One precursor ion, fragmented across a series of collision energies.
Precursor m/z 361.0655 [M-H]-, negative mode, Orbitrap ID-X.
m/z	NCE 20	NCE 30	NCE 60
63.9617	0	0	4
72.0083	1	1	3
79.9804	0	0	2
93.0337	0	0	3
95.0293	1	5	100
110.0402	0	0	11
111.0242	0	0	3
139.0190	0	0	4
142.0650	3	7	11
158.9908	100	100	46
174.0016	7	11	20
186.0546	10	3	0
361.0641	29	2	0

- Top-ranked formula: C17H15FN2O4S
- Annotated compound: L-Tryptophan, N-((4-fluorophenyl)sulfonyl)-
- What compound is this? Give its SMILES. c1(F)ccc(S(=O)(=O)NC(Cc2c[nH]c3ccccc23)C(=O)O)cc1
